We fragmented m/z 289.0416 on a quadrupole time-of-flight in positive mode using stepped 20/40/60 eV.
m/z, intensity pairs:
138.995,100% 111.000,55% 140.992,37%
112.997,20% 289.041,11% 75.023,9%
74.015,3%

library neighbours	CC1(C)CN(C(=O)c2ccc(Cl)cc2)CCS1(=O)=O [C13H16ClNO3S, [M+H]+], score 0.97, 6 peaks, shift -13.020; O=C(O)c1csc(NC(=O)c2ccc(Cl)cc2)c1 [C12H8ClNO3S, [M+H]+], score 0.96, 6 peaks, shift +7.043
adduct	[M+H]+
neutral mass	288.0335
formula	C11H13ClN2O3S
name	1-(4-chlorobenzoyl)pyrrolidine-3-sulfonamide
smiles	NS(=O)(=O)C1CCN(C(=O)c2ccc(Cl)cc2)C1
